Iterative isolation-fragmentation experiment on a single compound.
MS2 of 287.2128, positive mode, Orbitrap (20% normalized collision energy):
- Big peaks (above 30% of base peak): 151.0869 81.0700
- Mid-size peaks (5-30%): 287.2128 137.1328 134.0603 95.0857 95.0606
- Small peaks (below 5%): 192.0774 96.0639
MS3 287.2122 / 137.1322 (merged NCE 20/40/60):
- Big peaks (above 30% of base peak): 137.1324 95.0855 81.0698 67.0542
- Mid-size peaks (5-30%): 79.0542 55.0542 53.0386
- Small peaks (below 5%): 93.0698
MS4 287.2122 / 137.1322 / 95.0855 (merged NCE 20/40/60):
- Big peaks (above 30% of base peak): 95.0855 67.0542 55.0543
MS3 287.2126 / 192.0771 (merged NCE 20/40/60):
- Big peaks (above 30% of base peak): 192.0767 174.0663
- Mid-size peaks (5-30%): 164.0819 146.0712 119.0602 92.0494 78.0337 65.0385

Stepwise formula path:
C18H27N2O+, minus C8H10N2O gives C10H17+, minus C3H6 gives C7H11+
What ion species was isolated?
[M+H]+
Which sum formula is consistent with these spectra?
C18H26N2O
Molecular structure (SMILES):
NC(=O)c1ccc(CNC2CCCCC23CCCC3)cc1
